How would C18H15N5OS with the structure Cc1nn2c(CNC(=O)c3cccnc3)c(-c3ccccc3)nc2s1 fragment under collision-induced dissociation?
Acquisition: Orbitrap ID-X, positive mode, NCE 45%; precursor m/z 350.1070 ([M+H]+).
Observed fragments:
106.0284 (12)(C6H4NO+) 146.0597 (5) 187.0323 (39) 216.0591 (12)(C11H10N3S+) 228.0592 (100)(C12H10N3S+)
